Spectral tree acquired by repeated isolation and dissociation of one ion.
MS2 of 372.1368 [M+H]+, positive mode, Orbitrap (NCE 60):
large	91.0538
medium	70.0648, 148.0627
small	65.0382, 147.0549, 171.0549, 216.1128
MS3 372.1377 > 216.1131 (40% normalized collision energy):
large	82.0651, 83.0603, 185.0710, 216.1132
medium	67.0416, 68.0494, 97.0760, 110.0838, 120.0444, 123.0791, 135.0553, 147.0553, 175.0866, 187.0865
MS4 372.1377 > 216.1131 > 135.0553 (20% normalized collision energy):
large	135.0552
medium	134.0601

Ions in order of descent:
C19H22N3O3S+ -(C7H8O2S)-> C12H14N3O+ -(C5H7N)-> C7H7N2O+
- Assigned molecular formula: C19H21N3O3S
- Structure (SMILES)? c1ccccc1CS(=O)(=O)N(C)C1CCN(c2nc3ccccc3o2)C1
